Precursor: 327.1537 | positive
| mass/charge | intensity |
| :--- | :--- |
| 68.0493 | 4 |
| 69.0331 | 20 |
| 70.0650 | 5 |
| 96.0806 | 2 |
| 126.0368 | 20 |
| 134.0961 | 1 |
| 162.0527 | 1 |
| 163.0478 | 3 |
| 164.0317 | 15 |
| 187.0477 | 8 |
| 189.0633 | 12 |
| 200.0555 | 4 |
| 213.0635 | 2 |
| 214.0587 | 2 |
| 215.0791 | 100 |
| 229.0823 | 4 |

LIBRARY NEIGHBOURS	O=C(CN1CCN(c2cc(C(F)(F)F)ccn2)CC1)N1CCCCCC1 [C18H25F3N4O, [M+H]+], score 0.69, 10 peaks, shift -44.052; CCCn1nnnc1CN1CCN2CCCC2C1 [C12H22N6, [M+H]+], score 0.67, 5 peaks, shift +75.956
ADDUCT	[M+H]+
CANDIDATE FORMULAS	C14H17F3N6 (-0.8 ppm), C9H23N6O5P (-1.0 ppm), C24H19F (-2.0 ppm), C18H27ClOS (-2.1 ppm); 20 CHNOPSFCl formulas within 5 ppm
FORMULA	C14H17F3N6
FRAGMENTS	215.0791 C10H10F3N2+, 189.0633 C8H8F3N2+, 187.0477 C8H6F3N2+
NAME	1-[2-(1H-1,2,3-triazol-1-yl)ethyl]-4-[5-(trifluoromethyl)pyridin-2-yl]piperazine
SMILES	c1cc(C(F)(F)F)cnc1N1CCN(CCn2ccnn2)CC1
INSTRUMENT	Orbitrap ID-X
COLLISION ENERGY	NCE 60
